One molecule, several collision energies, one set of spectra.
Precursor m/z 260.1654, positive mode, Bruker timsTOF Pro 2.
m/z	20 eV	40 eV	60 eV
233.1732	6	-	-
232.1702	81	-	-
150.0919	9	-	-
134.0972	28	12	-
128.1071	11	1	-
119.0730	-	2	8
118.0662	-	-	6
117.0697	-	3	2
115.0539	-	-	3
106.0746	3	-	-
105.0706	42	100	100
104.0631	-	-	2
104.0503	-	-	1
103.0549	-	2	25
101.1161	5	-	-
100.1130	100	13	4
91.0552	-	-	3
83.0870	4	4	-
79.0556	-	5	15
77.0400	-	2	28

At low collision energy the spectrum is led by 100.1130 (C6H14N+); at high energy, 105.0706 (C8H9+) takes over.
Q: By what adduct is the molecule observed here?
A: [M+H-H2O]+
Q: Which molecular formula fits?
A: C16H23NO3
Q: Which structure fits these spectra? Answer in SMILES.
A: CCC(CC)(CNC(=O)Cc1ccc(C)cc1)C(=O)O
Q: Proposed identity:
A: 2-ethyl-2-{[2-(4-methylphenyl)acetamido]methyl}butanoic acid
